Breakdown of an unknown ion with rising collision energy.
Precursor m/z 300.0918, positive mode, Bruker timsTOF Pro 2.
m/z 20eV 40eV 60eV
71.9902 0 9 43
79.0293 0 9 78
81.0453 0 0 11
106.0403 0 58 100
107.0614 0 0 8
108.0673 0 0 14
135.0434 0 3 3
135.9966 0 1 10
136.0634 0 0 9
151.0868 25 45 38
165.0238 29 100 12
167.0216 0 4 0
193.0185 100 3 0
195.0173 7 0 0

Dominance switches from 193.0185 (C7H5N4OS+) to 106.0403 (C5H4N3+) across the collision energy range.
1. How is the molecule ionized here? [M+H]+
2. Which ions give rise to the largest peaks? 193.0185 C7H5N4OS+, 165.0238 C6H5N4S+, 135.9966 C5H2N3S+, 106.0403 C5H4N3+, 79.0293 C4H3N2+, 71.9902 C2H2NS+
3. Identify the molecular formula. C14H13N5OS
4. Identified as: 2-[(4-amino-5-cyanopyrimidin-2-yl)sulfanyl]-N-(3-methylphenyl)acetamide
5. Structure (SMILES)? Cc1cccc(NC(=O)CSc2ncc(C#N)c(N)n2)c1
